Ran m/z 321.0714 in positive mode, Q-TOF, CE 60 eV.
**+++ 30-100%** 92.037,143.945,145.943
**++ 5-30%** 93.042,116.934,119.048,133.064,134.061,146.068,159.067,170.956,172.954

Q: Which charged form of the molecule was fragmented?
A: [M+H]+
Q: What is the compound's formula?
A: C14H17BrN4
Q: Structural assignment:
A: Brc1ccc2nnc(N3CCC(C4CC4)CC3)n2c1
